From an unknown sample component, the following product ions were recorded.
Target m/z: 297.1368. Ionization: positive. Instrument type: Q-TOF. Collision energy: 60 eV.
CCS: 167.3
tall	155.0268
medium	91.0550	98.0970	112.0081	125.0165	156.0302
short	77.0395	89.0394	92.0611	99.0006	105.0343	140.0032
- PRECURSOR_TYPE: [M+H]+
- Which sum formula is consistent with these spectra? C15H21ClN2O2
- In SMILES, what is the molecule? COc1ccc(CC(=O)N2CCC(N)CC2C)c(Cl)c1
